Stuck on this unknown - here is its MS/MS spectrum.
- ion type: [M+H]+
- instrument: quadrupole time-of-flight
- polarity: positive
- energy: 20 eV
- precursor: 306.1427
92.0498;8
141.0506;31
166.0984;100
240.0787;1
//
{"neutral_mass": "305.1340", "precursor_ion": "C16H18F2N3O+", "fragments": "166.0984 C8H12N3O+; 141.0506 C8H7F2+; 92.0498 C6H6N+", "formula": "C16H17F2N3O", "rdbe": "9", "groups": "amide, secondary amine, benzene ring, pyridine, aryl fluoride", "smiles": "CC(NCC(=O)NCc1cccnc1)c1ccc(F)c(F)c1"}
